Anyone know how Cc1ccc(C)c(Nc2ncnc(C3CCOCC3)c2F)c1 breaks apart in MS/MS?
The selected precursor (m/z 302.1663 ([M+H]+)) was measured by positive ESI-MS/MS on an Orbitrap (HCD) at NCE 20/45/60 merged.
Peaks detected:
m/z=227.0979 h=39
m/z=234.1026 h=54
m/z=235.1105 h=47
m/z=248.1181 h=38
m/z=255.1165 h=44
m/z=256.1242 h=70
m/z=269.1323 h=40
m/z=272.1557 h=50
m/z=284.1558 h=133
m/z=302.1665 h=1000
